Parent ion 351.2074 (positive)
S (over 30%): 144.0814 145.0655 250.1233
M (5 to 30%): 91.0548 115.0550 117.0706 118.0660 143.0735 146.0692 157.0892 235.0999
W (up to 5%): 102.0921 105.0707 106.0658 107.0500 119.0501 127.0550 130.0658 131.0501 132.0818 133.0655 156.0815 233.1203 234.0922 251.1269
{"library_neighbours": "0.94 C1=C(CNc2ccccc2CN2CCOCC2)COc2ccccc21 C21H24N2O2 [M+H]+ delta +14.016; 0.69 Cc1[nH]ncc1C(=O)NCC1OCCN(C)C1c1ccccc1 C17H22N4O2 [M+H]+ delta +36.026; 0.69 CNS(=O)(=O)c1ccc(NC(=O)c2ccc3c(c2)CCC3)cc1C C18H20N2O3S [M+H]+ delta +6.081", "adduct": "[M+H]+", "candidate_formulas": "C13H28FN6O2P (+1.7 ppm), C22H26N2O2 (+2.0 ppm), C19H30N2O2S (-7.6 ppm), C15H31FN4S2 (+7.7 ppm), C19H27F5 (-9.0 ppm); 33 CHNOPSFCl formulas within 10 ppm", "formula": "C22H26N2O2", "fragments": "250.1233 C17H16NO+; 145.0655 C10H9O+; 144.0814 C10H10N+", "diagnostic_ions": "91.0548 = benzyl/tropylium", "smiles": "OC1CCN(Cc2ccccc2NCC2=Cc3ccccc3OC2)CC1", "instrument": "Bruker timsTOF Pro 2", "collision_energy": "40 eV", "ccs": "181.0"}
